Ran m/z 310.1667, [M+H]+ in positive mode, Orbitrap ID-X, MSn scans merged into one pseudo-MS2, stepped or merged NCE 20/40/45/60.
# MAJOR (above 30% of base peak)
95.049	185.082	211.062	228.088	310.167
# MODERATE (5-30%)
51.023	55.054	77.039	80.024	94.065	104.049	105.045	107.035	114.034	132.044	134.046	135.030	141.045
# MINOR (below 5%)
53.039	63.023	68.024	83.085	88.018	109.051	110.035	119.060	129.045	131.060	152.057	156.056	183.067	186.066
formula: C17H19N5O
smiles: c1ccc(Oc2nc(NC3CCCCC3)c3[nH]cnc3n2)cc1
